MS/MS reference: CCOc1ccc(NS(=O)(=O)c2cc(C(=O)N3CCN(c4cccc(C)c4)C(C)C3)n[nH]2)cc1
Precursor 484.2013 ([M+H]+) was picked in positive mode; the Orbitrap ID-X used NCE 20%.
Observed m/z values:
137.0829;100|191.1537;7 (C12H19N2+)|427.1416;6|484.2007;70 (C24H30N5O4S+).
